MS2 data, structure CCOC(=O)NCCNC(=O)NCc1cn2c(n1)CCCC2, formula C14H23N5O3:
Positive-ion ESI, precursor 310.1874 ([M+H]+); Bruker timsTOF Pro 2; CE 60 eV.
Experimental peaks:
80.050 2
91.055 3
94.053 8
107.061 8
108.082 5
118.066 5
120.069 10
135.093 100
Ion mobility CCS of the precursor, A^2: 173.4
